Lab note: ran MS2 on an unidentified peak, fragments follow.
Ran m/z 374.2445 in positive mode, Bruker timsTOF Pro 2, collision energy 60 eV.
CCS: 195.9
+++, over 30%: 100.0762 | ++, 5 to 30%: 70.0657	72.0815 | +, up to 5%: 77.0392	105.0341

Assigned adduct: [M+H]+. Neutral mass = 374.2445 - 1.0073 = 373.2372 Da.
Formula: C21H31N3O3, +1.8 ppm, RDBE 8 (one of 29 candidates at 10 ppm).
Candidate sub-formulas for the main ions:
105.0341 C7H5O+, loss of C14H27N3O2; benzoyl
100.0762 C5H10NO+, loss of C16H22N2O2; methylene-morpholinium
72.0815 C4H10N+, loss of C17H22N2O3
70.0657 C4H8N+, loss of C17H24N2O3
Product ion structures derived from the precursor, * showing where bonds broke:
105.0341 *C(=O)c1ccccc1
100.0762 *C1COCCN1C
So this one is N-(1-benzoylpiperidin-4-yl)-4-methyl-N-propylmorpholine-3-carboxamide, C21H31N3O3, with SMILES C1COCC(C(=O)N(CCC)C2CCN(C(=O)c3ccccc3)CC2)N1C.
